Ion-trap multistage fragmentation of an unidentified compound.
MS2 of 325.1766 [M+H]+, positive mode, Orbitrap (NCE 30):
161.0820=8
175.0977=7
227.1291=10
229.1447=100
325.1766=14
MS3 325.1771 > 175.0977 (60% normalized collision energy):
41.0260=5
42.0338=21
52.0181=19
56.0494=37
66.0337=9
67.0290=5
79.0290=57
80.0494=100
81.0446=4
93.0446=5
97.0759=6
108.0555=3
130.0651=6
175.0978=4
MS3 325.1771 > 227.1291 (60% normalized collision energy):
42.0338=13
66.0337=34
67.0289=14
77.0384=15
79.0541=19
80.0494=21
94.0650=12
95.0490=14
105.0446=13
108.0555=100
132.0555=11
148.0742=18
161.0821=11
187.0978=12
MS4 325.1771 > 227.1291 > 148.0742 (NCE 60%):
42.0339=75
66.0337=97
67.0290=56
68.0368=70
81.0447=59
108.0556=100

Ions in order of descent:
C17H21N6O+ -(C8H10N2O)-> C9H11N4+
C17H21N6O+ -(C4H6N2O)-> C13H15N4+ -(C6H7)-> C7H8N4+
Question: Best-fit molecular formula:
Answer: C17H20N6O
Question: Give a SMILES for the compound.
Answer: Cc1cc(N2CCCC(COc3ncccn3)C2)n2nccc2n1
